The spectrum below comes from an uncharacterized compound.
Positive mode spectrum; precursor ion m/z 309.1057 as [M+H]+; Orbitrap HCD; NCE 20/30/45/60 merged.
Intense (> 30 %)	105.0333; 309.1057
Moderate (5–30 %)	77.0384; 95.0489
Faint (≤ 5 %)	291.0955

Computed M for [M+H]+: 309.1057 - 1.0073 = 308.0984
Mass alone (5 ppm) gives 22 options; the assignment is C18H16N2OS, error +0.3 ppm, RDBE 12.
Sub-formulas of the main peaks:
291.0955 C18H15N2S+, loss of water (H2O)
105.0333 C7H5O+, loss of C11H12N2S; benzoyl
77.0384 C6H5+, loss of C12H12N2OS; phenyl
Here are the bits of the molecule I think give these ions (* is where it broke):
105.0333 *C(=O)c1ccccc1
77.0384 *c1ccccc1
The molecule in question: INH1 (C18H16N2OS), SMILES Cc1ccc(-c2csc(NC(=O)c3ccccc3)n2)c(C)c1.
